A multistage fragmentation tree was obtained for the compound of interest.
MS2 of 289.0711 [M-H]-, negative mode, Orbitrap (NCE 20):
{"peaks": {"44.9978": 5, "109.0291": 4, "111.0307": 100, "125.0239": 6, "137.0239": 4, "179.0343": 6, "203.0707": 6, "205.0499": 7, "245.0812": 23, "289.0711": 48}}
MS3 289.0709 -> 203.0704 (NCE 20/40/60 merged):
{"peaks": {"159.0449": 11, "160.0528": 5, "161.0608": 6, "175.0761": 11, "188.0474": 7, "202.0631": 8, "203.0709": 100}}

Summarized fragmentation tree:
C15H13O6- -(C3H2O3)-> C12H11O3-
1. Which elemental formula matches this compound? C15H14O6
2. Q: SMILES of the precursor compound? Oc1cc(O)c2c(c1)OC(c1ccc(O)c(O)c1)C(O)C2
3. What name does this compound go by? (+)-catechin
